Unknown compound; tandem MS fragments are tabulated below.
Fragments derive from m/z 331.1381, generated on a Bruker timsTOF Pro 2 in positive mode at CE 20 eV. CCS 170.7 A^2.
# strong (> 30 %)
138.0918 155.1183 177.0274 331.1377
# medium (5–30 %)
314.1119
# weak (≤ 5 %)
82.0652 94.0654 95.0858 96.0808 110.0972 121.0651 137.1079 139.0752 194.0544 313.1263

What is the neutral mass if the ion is [M+H]+? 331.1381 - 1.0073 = 330.1308 Da.
58 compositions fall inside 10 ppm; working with C14H17F3N4O2 (+1.4 ppm; RDBE 7).
Diagnostic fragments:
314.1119 C14H15F3N3O2+, loss of ammonia (H3N)
313.1263 C14H16F3N4O+, loss of water (H2O)
177.0274 C6H4F3N2O+, loss of C8H14N2O
155.1183 C8H15N2O+, loss of C6H3F3N2O
138.0918 C8H12NO+, loss of C6H6F3N3O
Hence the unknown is Cc1[nH]nc(C(F)(F)F)c1C(=O)NC1CCC(=O)NC12CCC2, corresponding to C14H17F3N4O2.
